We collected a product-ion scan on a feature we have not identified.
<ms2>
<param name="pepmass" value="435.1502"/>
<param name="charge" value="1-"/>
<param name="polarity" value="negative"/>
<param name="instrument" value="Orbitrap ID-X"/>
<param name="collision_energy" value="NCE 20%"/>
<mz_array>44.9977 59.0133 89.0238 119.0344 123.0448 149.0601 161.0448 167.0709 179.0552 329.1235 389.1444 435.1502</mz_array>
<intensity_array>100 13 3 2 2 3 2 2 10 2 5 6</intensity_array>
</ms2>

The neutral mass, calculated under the [M+HCOO]- assumption, is 435.1502 - 44.9982 = 390.1520 Da.
Neutral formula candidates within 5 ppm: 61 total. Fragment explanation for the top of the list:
C11H19FN10O5 -1.0 ppm, 100%
C17H26O10 -1.5 ppm, 100%
C14H18N10O4 +1.9 ppm, 100%
C18H27FO6S +1.9 ppm, 100%
Candidate C17H26O10 preferred (-1.5 ppm, RDBE 5); candidates such as C14H18N10O4 achieve the same coverage only with more heteroatom kinds.
Diagnostic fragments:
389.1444 C17H25O10-, loss of formic acid from the adduct (CH2O2)
179.0552 C6H11O6-, loss of C12H16O6
149.0601 C9H9O2-, loss of C9H18O10
59.0133 C2H3O2-, loss of C16H24O10; acetate or sugar cross-ring ion
44.9977 CHO2-, loss of C17H26O10
Product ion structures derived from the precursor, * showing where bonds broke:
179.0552 *OC1OC(CO)C(O)C(O)C1O
149.0601 *C1OC=CC2(O)CCC(*)(C)C12
59.0133 *OC(C)=O
Confirmed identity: reptoside, C17H26O10, CC(=O)OC1(C)CCC2(O)C=COC(OC3OC(CO)C(O)C(O)C3O)C21
NP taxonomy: Terpenoids / Monoterpenoids
